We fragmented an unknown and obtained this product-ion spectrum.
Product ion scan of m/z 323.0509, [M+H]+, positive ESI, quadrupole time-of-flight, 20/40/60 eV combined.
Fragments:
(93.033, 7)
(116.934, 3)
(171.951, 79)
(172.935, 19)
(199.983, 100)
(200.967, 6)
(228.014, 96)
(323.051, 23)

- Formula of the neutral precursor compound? C13H15BrN4O
- Substructure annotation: amide; pyridine; pyrazole; aryl bromide
- Assigned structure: CCN(C(=O)c1c(Br)cnn1CC)c1ccncc1
